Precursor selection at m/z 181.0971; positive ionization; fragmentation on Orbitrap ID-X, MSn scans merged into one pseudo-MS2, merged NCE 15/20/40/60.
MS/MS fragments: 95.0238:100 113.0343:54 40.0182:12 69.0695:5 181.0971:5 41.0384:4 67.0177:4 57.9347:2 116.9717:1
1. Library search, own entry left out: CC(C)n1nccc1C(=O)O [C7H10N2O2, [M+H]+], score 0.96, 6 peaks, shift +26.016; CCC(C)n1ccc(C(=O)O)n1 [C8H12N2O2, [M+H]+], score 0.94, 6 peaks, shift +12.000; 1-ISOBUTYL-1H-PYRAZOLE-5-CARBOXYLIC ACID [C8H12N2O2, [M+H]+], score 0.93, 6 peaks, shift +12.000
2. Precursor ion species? [M+H]+
3. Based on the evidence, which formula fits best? C9H12N2O2
4. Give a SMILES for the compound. O=C(O)c1ccnn1C1CCCC1
